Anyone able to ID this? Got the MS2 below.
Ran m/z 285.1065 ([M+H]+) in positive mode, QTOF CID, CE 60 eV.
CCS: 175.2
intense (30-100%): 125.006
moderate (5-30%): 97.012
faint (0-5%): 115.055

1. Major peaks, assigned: 125.006 C6H5OS+; 97.012 C5H5S+
2. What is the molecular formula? C16H16N2OS
3. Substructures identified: amide; nitrile; benzene ring; thiophene
4. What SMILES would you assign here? Cc1ccsc1C(=O)Nc1ccc(C(C)(C)C#N)cc1
